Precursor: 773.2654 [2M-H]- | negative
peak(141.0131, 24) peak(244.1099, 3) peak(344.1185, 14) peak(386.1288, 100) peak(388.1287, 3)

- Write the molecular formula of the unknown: C18H21N5O3S
- Label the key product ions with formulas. 344.1185 C16H18N5O2S-; 141.0131 C5H5N2OS-
- Tentative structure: C(C)(=O)Nc1nc(C(=O)Nc2cccc(CN3CCCC3C(N)=O)c2)cs1
- MS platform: Bruker timsTOF Pro 2
- CE: 60 eV
- CCS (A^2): 273.0
